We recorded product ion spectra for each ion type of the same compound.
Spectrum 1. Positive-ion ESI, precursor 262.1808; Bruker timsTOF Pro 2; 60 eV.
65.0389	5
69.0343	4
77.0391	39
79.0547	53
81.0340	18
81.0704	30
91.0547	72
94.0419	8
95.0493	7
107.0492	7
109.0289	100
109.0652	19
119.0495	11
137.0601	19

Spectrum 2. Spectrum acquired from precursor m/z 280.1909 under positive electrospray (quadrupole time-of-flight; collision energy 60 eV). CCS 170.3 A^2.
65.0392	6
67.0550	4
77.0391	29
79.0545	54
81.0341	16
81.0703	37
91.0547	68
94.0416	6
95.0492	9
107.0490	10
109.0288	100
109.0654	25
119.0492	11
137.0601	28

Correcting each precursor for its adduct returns 279.1841 from 262.1808 as [M+H-H2O]+, 279.1836 from 280.1909 as [M+H]+.
1. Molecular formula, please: C16H25NO3
2. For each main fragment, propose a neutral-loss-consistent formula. from the [M+H-H2O]+ precursor, 109.0289 C6H5O2+; 91.0547 C7H7+; 81.0704 C6H9+; 79.0547 C6H7+; 77.0391 C6H5+
3. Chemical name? N-[(1-hydroxy-2,2-dimethylcyclopentyl)methyl]-3-(propan-2-yl)furan-2-carboxamide
4. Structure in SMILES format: CC(C)c1ccoc1C(=O)NCC1(O)CCCC1(C)C
